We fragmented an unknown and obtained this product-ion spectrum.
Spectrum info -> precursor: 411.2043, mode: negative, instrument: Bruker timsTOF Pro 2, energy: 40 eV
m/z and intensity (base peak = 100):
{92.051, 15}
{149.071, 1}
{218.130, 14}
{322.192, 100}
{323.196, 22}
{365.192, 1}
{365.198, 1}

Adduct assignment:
[M+HCOO]-
Anyone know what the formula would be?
C21H26N4O2
What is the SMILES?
NC(=O)Nc1ccc(C(=O)NCC2CCN(CCc3ccccc3)C2)cc1
